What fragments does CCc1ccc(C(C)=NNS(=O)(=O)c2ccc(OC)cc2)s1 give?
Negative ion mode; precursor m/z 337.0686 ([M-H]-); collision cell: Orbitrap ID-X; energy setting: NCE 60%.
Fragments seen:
strong (>30%): 63.962 [O2S-] 171.011 [C7H7O3S-]
medium (5-30%): 93.034 [C6H5O-] 108.021 112.040 155.988 [C6H4O3S-]
